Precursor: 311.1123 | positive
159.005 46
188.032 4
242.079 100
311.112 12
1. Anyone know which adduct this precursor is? [M+H]+
2. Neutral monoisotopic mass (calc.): 310.1041
3. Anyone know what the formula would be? C14H13F3N4O
4. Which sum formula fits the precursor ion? C14H14F3N4O+
5. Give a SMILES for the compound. O=C(c1cc(F)c(F)cc1F)N1CCC(n2ccnn2)CC1
6. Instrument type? Bruker timsTOF Pro 2
7. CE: 20 eV
8. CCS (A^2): 173.8
